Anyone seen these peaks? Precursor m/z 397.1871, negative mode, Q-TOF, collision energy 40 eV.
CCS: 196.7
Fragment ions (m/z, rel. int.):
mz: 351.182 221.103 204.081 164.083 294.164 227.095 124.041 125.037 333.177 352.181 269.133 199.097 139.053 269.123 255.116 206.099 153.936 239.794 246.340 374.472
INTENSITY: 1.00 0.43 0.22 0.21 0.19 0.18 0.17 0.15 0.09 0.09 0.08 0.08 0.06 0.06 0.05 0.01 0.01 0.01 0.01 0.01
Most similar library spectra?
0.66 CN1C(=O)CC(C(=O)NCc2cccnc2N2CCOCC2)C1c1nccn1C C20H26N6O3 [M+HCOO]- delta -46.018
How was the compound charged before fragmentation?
[M+HCOO]-
Neutral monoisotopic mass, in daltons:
352.1899
Identify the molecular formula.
C20H24N4O2
Assign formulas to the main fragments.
351.182 C20H23N4O2-; 255.116 C15H15N2O2-; 227.095 C12H11N4O-; 221.103 C10H13N4O2-; 164.083 C8H10N3O-; 139.053 C6H7N2O2-; 125.037 C5H5N2O2-; 124.041 C6H6NO2-
Can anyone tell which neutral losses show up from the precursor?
CH2O2 (formic acid from the adduct) to 351.182
SMILES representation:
CN1C(=O)CC(C(=O)NC2(C)Cc3ccccc3C2)C1c1nccn1C
